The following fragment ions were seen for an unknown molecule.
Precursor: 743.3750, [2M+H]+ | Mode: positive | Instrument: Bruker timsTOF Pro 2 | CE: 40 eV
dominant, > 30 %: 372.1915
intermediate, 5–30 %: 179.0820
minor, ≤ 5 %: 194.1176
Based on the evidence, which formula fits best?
C20H25N3O4
Putative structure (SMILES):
COc1cc2c(cc1OC)CN(C(=O)Cn1cnc(C(C)C)cc1=O)CC2
Compound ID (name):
3-[2-(6,7-dimethoxy-1,2,3,4-tetrahydroisoquinolin-2-yl)-2-oxoethyl]-6-(propan-2-yl)-3,4-dihydropyrimidin-4-one
